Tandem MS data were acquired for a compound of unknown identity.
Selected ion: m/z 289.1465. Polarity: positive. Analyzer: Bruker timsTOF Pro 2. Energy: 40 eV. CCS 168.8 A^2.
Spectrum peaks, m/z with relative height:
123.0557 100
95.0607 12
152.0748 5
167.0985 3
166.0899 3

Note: [M+H]+ assumed; M = 289.1465 - 1.0073 = 288.1392 Da.
Even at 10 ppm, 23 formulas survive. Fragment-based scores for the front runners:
C12H18F2N4O2 -1.9 ppm, 98%
C15H17FN4O +2.0 ppm, 98%
C13H22FN2O2P -3.7 ppm, 98%
C14H22ClFN2O -4.3 ppm, 98%
C10H20N6O2S +8.3 ppm, 98%
No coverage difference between C15H17FN4O and C12H18F2N4O2 was observed; formula = C15H17FN4O (+2.0 ppm, RDBE 9).
Main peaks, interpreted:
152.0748 C8H9FN2+, loss of C7H9N2O
123.0557 C6H7N2O+, loss of C9H11FN2
95.0607 C5H7N2+, loss of C10H11FN2O
Which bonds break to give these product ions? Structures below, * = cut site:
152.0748 *N1CCN(*)c2cc(F)ccc21
123.0557 *C(=O)c1c[nH]c(CC)n1
95.0607 *c1c[nH]c(CC)n1
Correct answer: CCc1nc(C(=O)N2CCN(C)c3cc(F)ccc32)c[nH]1 with formula C15H17FN4O
